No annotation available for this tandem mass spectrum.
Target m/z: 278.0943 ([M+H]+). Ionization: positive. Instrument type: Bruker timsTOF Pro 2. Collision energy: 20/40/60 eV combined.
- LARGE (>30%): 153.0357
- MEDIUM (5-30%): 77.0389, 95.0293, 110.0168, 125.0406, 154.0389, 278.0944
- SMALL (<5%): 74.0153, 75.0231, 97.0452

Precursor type [M+H]+; M(neutral) = 278.0943 - 1.0073 = 277.0870 Da.
Mass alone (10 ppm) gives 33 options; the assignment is C13H12FN3O3, error +2.7 ppm, RDBE 9.
MS2 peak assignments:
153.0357 C8H6FO2+, loss of C5H7N3O
125.0406 C7H6FO+, loss of C6H7N3O2
95.0293 C6H4F+, loss of C7H9N3O3
77.0389 C6H5+, loss of C7H8FN3O3; phenyl
75.0231 C6H3+, loss of C7H10FN3O3
Substructures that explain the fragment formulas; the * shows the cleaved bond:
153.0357 *C(=O)c1ccc(F)c(OC)c1
125.0406 *c1ccc(F)c(OC)c1
95.0293 *c1ccc(F)c(*)c1
Final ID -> COc1cc(C(=O)Nc2cc(C)[nH]c(=O)n2)ccc1F | C13H12FN3O3
